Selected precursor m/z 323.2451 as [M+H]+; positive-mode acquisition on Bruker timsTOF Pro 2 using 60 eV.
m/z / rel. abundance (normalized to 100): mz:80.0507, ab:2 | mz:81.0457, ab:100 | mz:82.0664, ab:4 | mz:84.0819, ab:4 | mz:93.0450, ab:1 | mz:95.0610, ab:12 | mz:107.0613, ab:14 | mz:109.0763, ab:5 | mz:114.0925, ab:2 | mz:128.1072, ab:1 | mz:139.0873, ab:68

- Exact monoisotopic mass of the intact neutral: 322.2369
- Formula, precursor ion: C17H31N4O2+
- What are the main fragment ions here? 139.0873 C7H11N2O+; 107.0613 C6H7N2+; 81.0457 C4H5N2+
- Propose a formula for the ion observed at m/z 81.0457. C4H5N2+
- The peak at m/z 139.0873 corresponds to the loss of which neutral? C10H20N2O
- Formula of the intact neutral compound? C17H30N4O2
- How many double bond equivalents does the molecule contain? 5
- Substructure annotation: methoxy, tertiary amine, pyrrolidine, pyrazole
- Which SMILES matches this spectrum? COCCn1cc(CN2CC(OC)CC2CN2CCCC2)cn1
